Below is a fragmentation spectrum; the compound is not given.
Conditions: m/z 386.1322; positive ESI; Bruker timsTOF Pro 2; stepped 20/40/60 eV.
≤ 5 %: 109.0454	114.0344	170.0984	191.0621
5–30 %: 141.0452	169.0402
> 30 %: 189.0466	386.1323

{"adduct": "[M+H]+", "formula": "C20H17F2N3O3", "name": "N-[1-(4-fluorophenyl)-3-hydroxypropan-2-yl]-N'-(8-fluoroquinolin-3-yl)ethanediamide", "smiles": "O=C(Nc1cnc2c(F)cccc2c1)C(=O)NC(CO)Cc1ccc(F)cc1"}
